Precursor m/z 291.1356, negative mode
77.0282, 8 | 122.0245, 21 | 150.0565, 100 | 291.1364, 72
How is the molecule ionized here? [M-H]-. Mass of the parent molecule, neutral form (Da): 292.1423. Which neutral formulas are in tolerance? C15H20N2O4 (+1.9 ppm), C10H20F4N2O3 (+6.4 ppm), C15H23ClF2O (+8.0 ppm); 23 CHNOPSFCl formulas within 10 ppm. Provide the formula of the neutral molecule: C15H20N2O4. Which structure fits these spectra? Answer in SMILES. CCOC(=O)c1ccc(C(=O)NCC2CCCOC2)nc1. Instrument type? Bruker timsTOF Pro 2. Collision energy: stepped 20/40/60 eV. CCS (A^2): 179.3.
